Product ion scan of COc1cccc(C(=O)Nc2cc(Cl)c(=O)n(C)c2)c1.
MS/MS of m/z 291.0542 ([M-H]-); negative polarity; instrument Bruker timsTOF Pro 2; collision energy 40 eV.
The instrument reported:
Product m/z = 92.0274 168.9812 276.0307 139.9774 182.9979 219.0085 247.0646 212.0571 291.0571
RA = 1.00 0.99 0.38 0.26 0.11 0.07 0.03 0.02 0.02
